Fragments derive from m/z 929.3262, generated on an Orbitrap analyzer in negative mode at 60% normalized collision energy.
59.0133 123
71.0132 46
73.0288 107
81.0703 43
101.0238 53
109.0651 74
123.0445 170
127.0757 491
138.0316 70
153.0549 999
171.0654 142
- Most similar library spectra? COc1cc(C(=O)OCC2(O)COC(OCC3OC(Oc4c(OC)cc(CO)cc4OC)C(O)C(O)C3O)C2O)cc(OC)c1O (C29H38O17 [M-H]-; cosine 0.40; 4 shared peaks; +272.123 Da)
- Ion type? [M-H]-
- Neutral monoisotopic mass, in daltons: 930.3369
- Molecular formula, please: C42H58O23
- Fingerprint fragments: 59.0133 = acetate or sugar cross-ring ion
- What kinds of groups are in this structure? ester, alcohol, glycoside, benzene ring
- Annotation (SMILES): CC(=O)OCC1OC(OC(CC(=O)OCc2ccc(OC3OC(CO)C(O)C(O)C3O)cc2)(CC(C)C)C(=O)OCc2ccc(OC3OC(CO)C(O)C(O)C3O)cc2)C(O)C(O)C1O
- Best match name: Gymnoside III
- Genus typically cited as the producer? Gymnadenia
